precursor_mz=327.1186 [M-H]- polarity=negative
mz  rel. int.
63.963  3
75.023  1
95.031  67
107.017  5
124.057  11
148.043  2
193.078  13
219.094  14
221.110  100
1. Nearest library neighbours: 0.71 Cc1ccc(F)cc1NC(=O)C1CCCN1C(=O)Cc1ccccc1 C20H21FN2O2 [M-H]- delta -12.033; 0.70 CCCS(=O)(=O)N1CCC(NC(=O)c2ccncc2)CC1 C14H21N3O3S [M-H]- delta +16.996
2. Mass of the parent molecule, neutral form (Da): 328.1257
3. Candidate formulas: C13H15F3N6O (-0.2 ppm), C15H21FN2O3S (+0.6 ppm), C15H19ClF2N4 (-2.3 ppm), C15H16N6O3 (-7.7 ppm); 58 CHNOPSFCl formulas within 10 ppm
4. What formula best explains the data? C15H21FN2O3S
5. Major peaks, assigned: 221.110 C12H14FN2O-; 219.094 C12H12FN2O-; 193.078 C10H10FN2O-; 124.057 C7H7FN-; 107.017 C3H7O2S-; 95.031 C6H4F-; 63.963 O2S-
6. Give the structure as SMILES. C(NC(=O)C1CCCN1S(=O)(=O)CCC)c1ccc(F)cc1
7. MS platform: Bruker timsTOF Pro 2
8. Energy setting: 40 eV
9. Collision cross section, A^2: 173.8
